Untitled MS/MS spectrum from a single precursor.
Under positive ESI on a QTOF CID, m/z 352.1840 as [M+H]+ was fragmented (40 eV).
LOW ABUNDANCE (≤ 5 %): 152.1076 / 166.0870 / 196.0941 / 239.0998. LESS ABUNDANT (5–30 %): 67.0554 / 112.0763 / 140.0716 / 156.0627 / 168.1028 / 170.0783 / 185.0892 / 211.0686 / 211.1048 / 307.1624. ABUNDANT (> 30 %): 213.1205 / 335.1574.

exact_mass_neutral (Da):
351.1758
Report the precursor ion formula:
C18H24F2N3O2+
Key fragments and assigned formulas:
335.1574 C18H21F2N2O2+; 213.1205 C11H15F2N2+; 211.1048 C11H13F2N2+; 211.0686 C10H9F2N2O+; 170.0783 C9H10F2N+; 140.0716 C7H10NO2+; 112.0763 C6H10NO+; 67.0554 C5H7+
What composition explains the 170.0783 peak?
C9H10F2N+
Annotated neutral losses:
H3N (ammonia) to 335.1574
Suggest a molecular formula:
C18H23F2N3O2
Ring/double-bond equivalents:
8
Which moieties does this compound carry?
amide; aniline nitrogen; benzene ring; aryl fluoride
2D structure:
NC(=O)C1CCC(C(=O)N2CCCN(c3cccc(F)c3F)CC2)C1
